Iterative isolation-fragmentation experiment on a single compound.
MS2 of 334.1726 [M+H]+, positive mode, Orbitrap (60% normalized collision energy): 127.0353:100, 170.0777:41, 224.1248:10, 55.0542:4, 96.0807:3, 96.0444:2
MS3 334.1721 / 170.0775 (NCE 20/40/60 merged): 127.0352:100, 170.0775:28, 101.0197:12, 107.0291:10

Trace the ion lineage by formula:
C18H22F2N3O+, minus C9H12N2O gives C9H10F2N+
1. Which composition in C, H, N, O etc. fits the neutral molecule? C18H21F2N3O
2. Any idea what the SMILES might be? n1cc(C)cnc1OCC1CCCN(Cc2cc(F)cc(F)c2)C1
